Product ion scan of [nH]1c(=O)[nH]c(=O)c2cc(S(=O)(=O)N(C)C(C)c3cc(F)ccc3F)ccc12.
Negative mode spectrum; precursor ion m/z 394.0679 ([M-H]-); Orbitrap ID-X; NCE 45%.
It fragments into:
MINOR (below 5%): 136.027 223.989
MODERATE (5-30%): 121.016 163.014 176.022 188.046 189.054
MAJOR (above 30% of base peak): 160.027
